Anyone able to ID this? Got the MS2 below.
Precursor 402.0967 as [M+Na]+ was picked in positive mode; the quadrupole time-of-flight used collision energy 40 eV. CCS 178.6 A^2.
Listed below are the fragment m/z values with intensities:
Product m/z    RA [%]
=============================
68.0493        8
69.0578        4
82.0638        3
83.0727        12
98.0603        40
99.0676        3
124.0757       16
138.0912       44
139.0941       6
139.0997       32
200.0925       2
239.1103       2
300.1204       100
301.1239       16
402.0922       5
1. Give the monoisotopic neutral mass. 379.1065
2. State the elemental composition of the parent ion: C16H20F3NNaO4S+
3. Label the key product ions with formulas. 300.1204 C15H17F3NO2+; 138.0912 C8H12NO+; 98.0603 C5H8NO+
4. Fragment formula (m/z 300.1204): C15H17F3NO2+
5. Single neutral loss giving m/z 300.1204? CH3NaO2S
6. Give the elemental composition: C16H20F3NO4S
7. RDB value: 6
8. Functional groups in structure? amide; sulfone; benzene ring; trifluoromethyl
9. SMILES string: C(C)(CS(C)(=O)=O)N(C(=O)COc1ccc(C(F)(F)F)cc1)C1CC1
